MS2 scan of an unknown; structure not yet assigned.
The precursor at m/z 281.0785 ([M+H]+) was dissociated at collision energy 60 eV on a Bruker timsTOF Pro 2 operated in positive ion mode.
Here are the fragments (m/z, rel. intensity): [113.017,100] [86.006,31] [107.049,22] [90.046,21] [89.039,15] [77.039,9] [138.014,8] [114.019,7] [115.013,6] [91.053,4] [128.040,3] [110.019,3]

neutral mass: 280.0704
fragments: 113.017 C4H5N2S+, 90.046 C7H6+, 86.006 C3H4NS+
diagnostic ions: 77.039 = phenyl
formula: C13H16N2OS2
name: 5-ethyl-N-[(4-methanesulfinylphenyl)methyl]-1,3-thiazol-2-amine
smiles: CCc1cnc(NCc2ccc(S(C)=O)cc2)s1
